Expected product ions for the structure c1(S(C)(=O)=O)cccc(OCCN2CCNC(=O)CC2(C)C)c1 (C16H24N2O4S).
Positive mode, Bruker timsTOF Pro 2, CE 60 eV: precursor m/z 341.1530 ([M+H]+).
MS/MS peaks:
mz,intensity,formula
86.0607,999,C4H8NO+
120.0573,153,C8H8O+
91.0544,106,C7H7+
84.0808,81,C5H10N+
83.0492,33,C5H7O+
119.0493,32,C8H7O+
126.0922,30,C7H12NO+
92.0631,20,C7H8+
CCS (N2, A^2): 166.6
